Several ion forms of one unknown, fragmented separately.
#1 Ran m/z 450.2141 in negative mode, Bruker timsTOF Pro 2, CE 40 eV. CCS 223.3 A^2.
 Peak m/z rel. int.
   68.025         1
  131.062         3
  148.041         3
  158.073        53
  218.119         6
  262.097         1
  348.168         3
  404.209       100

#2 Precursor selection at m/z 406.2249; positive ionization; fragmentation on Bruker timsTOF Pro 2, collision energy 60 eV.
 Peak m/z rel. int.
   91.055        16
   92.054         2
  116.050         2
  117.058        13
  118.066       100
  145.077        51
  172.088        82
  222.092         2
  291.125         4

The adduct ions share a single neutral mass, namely 405.2159 from 450.2141 as [M+HCOO]-, 405.2176 from 406.2249 as [M+H]+.
From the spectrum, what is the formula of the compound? C23H27N5O2. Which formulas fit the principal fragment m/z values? from the [M+HCOO]- precursor, 404.209 C23H26N5O2-; 218.119 C13H16NO2-; 158.073 C9H8N3-; 131.062 C8H7N2-. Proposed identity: 4-(2,6-dimethylmorpholine-4-carbonyl)-N-{[3-methyl-4-(1H-1,2,4-triazol-1-yl)phenyl]methyl}aniline. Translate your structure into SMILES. c1cc(NCc2ccc(-n3cncn3)c(C)c2)ccc1C(=O)N1CC(C)OC(C)C1.
